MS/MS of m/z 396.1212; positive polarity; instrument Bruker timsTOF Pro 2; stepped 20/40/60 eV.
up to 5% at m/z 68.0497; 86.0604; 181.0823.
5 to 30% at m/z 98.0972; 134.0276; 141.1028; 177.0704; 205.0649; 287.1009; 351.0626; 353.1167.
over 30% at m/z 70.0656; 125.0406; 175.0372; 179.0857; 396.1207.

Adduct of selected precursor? [M+H]+. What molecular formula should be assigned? C15H20F3N3O4S. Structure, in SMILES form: CCNS(=O)(=O)C1CCN(C(=O)NCc2ccc(OC(F)F)c(F)c2)C1.
